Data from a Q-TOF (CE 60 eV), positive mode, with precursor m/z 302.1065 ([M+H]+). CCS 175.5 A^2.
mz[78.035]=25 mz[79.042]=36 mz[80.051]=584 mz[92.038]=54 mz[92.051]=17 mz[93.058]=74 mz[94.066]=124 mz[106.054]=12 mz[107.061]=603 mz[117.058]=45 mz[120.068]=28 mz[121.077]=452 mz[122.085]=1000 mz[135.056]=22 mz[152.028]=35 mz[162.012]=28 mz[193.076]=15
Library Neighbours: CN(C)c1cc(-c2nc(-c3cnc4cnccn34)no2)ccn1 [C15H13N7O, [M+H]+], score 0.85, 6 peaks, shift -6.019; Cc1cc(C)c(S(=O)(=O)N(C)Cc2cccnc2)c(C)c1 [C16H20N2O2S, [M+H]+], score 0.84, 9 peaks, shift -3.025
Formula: C16H16ClN3O
Groups: amide; benzene ring; pyridine; aryl chloride
Smiles: O=C(c1ccnc(N(C)C)c1)N1CCc2c(Cl)cccc21
